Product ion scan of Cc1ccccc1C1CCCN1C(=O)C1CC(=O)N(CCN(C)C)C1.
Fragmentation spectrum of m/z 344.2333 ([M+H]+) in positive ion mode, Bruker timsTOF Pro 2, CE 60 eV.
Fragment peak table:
│ No. │ M/Z │ Intensity │ label │
│ 1 │ 110.0606 │ 100 │ C6H8NO+ │
│ 2 │ 82.0652 │ 41 │ C5H8N+ │
│ 3 │ 105.0703 │ 23 │ C8H9+ │
│ 4 │ 145.1018 │ 20 │ C11H13+ │
│ 5 │ 130.0781 │ 13 │ C10H10+ │
│ 6 │ 117.0703 │ 9 │ C9H9+ │
│ 7 │ 129.0700 │ 5 │ C10H9+ │
│ 8 │ 91.0547 │ 5 │ C7H7+ │
│ 9 │ 143.0861 │ 4 │ C11H11+ │
│ 10 │ 72.0810 │ 4 │ C4H10N+ │
│ 11 │ 115.0545 │ 4 │ C9H7+ │
│ 12 │ 128.0625 │ 3 │ C10H8+ │
│ 13 │ 299.1750 │ 3 │ C18H23N2O2+ │
│ 14 │ 70.0652 │ 2 │ C4H8N+ │
